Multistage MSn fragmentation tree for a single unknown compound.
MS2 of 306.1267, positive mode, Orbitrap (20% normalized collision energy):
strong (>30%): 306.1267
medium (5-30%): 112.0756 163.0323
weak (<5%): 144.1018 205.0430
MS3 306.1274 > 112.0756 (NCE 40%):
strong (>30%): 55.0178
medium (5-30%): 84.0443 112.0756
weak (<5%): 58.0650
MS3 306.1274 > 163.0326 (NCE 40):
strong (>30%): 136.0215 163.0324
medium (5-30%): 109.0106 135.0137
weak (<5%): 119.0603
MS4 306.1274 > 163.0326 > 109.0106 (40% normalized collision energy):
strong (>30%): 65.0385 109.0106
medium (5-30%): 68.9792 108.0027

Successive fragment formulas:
C15H20N3O2S+ -(C9H10N2OS)-> C6H10NO+
C15H20N3O2S+ -(C7H13NO2)-> C8H7N2S+ -(C2H2N2)-> C6H5S+
adduct: [M+H]+
formula: C15H19N3O2S
smiles: COCCCNC(=O)C1CN(c2nc3ccccc3s2)C1
